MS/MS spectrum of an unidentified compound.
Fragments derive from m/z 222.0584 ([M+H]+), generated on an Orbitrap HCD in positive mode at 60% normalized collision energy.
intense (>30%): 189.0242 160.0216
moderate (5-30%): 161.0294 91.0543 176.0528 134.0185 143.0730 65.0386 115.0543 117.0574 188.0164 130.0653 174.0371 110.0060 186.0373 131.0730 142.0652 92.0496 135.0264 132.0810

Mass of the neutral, [M+H]+ basis: 222.0584 - 1.0073 = 221.0511 Da
Formula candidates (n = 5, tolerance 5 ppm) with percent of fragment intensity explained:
C5H10F3NO5 +0.1 ppm, 57%
C11H11NO2S +0.3 ppm, 100%
C9H5F2N5 -0.8 ppm, 17%
C6H12ClN5S +4.2 ppm, 7%
C8H12FNO3S -4.8 ppm, 13%
The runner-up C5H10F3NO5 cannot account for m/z 92.0496, which C11H11NO2S explains as C6H6N+.
Looks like C11H11NO2S is the answer: fragments fit, +0.3 ppm, RDBE 7.
Assign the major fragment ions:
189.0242 C10H7NOS+, loss of CH5O
176.0528 C10H10NS+, loss of formic acid (or H2O + CO) (CH2O2)
161.0294 C9H7NS+, loss of C2H5O2
160.0216 C9H6NS+, loss of C2H6O2
65.0386 C5H5+, loss of C6H7NO2S
Cleaved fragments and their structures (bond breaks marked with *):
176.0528 *c1sccc1-n1c(C)ccc1C
The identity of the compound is Cc1ccc(C)n1-c1ccsc1C(=O)O, formula C11H11NO2S.
Be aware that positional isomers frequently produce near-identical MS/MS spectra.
